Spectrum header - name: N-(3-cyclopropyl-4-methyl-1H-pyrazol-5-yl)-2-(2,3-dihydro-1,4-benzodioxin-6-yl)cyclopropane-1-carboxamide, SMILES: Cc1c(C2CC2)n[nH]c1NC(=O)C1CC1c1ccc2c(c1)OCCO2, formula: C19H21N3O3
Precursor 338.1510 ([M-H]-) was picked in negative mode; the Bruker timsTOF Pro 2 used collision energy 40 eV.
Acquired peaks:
MZ:105.0358 relInt:12 | MZ:119.0503 relInt:9 | MZ:129.0344 relInt:15 | MZ:136.0881 relInt:56 | MZ:147.0456 relInt:88 | MZ:162.0677 relInt:100 | MZ:173.0249 relInt:9 | MZ:338.1522 relInt:21
CCS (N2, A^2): 196.8
